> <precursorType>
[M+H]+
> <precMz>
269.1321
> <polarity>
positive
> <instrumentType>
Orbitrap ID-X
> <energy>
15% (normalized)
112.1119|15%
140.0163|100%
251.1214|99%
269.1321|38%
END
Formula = C13H20N2O2S
Smiles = CN(CC1(O)CCCC1)C(=O)CCc1cscn1
